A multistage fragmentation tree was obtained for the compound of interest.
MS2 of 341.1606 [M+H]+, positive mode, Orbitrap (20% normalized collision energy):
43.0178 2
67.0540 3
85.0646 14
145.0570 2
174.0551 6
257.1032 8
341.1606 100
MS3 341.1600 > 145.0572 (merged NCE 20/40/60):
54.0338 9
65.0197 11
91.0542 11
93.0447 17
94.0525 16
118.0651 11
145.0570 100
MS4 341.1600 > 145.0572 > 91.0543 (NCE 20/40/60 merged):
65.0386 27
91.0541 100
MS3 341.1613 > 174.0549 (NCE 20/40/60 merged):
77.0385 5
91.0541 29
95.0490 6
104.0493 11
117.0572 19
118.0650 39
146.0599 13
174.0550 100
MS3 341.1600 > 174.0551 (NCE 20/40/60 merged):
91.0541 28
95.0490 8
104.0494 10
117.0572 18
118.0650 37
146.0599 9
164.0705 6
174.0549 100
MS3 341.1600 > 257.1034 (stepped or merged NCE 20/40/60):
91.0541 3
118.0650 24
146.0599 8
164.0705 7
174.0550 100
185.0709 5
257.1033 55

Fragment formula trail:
C18H21N4O3+ -(C8H13N3O)-> C10H8NO2+
C18H21N4O3+ -(C8H13N3O)-> C10H8NO2+
C18H21N4O3+ -(C5H8O)-> C13H13N4O2+
Q: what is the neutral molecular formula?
C18H20N4O3
Inferred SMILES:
n1(CC2CCCO2)cc(NC(=O)c2ccc3c(c2)CCC(=O)N3)cn1
